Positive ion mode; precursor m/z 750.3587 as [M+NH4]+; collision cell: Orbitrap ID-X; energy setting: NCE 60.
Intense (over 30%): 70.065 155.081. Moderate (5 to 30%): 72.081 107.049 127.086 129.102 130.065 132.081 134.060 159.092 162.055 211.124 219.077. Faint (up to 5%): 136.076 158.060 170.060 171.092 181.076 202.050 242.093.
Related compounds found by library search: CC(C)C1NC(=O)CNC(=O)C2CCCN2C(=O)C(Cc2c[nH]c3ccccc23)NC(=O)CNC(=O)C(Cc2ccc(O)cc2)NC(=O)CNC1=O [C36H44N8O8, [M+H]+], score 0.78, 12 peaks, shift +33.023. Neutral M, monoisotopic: 732.3231. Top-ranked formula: C36H44N8O9. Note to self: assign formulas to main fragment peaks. 159.092 C10H11N2+, 132.081 C9H10N+, 130.065 C9H8N+, 72.081 C4H10N+, 70.065 C4H8N+. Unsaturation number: 19. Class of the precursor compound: Amino acids, peptides, and analogues. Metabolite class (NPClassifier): Amino acids and Peptides; Oligopeptides. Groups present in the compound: lactam, phenol, alcohol, benzene ring, indole, pyrrolidine. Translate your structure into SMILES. CC(C)C1NC(=O)CNC(=O)C2CCCN2C(=O)C(Cc2c[nH]c3ccccc23)NC(=O)CNC(=O)C(C(O)c2ccc(O)cc2)NC(=O)CNC1=O. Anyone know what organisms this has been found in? Aspergillus flavipes.
